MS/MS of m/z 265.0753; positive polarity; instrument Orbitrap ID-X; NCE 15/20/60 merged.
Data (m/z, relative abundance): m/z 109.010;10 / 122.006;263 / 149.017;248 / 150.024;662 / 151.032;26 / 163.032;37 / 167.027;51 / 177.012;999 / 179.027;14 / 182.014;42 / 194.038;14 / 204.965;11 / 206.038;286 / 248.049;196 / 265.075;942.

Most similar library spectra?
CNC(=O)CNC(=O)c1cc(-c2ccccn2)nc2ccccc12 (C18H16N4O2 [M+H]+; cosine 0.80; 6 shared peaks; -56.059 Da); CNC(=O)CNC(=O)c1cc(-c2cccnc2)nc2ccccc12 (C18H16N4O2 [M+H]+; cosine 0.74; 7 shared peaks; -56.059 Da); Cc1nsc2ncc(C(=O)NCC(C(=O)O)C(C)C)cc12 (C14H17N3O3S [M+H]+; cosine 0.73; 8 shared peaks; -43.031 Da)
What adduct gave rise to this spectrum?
[M+H]+
Neutral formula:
C11H12N4O2S
Proposed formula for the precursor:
C11H13N4O2S+
Annotated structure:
NC(=O)CCNC(=O)c1ccc2nc(N)sc2c1
